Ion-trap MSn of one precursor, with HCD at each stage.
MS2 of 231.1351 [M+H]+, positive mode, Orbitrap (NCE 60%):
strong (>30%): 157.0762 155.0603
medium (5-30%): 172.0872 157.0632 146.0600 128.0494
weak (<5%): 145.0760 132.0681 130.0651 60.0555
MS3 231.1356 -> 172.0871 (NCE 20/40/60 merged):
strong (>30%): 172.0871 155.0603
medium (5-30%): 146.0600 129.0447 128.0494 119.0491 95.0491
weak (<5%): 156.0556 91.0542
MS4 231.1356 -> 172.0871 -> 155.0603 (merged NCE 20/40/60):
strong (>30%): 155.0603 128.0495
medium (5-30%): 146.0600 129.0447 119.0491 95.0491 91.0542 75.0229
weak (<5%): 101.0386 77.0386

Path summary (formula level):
C11H15N6+ -(CH5N3)-> C10H10N3+ -(H3N)-> C10H7N2+
Q: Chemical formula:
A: C11H14N6
Q: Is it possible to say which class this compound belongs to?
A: Benzenoids / Indanes
Q: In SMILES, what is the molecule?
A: N=C(N)c1cccc2c1CCC2=NN=C(N)N
Q: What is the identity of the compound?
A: Sardomozide
